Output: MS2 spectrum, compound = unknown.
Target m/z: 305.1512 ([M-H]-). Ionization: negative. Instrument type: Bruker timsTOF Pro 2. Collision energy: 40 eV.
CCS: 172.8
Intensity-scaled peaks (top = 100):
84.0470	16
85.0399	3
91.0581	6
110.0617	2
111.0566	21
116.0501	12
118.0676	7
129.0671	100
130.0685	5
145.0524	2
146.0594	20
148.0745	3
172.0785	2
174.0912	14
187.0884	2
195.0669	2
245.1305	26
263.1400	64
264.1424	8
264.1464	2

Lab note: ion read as [M-H]-, so M = 305.1512 + 1.0073 = 306.1585 Da.
Against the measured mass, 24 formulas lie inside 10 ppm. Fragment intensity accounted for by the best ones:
C16H22N2O4 +1.7 ppm, 94%
C13H23FN2O5 -2.0 ppm, 88%
C10H23N6O3P +5.1 ppm, 91%
C9H19FN8O3 +6.7 ppm, 93%
Fragments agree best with C16H22N2O4, which has 7 rings plus double bonds and a +1.7 ppm error.
Fragments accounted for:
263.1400 C14H19N2O3-, loss of ketene (C2H2O)
245.1305 C14H17N2O2-, loss of C2H4O2
174.0912 C11H12NO-, loss of C5H9NO3
129.0671 C5H9N2O2-, loss of C11H12O2
116.0501 C8H6N-, loss of C8H15NO4
111.0566 C5H7N2O-, loss of C11H14O3
84.0470 C4H6NO-, loss of C12H15NO3
For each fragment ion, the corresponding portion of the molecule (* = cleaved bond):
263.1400 *N1CC(O)CC1C(=O)NCc1ccccc1COC
129.0671 *NC(=O)C1CC(O)CN1*
116.0501 *Cc1ccccc1CN*
84.0470 *C1CC(O)CN1*
Answer: C16H22N2O4, OC1CC(C(=O)NCc2ccccc2COC)N(C(C)=O)C1
